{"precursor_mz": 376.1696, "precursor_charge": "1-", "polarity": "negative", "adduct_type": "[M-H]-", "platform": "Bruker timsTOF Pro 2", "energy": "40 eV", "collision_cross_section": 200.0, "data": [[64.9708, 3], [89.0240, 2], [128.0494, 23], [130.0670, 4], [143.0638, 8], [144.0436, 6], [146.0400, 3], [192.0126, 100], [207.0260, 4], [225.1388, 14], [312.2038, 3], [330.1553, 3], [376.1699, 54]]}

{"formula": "C19H27N3O3S", "smiles": "N(CC(CC(C)C)N1CCOCC1)S(=O)(=O)c1cccc2cnccc12"}
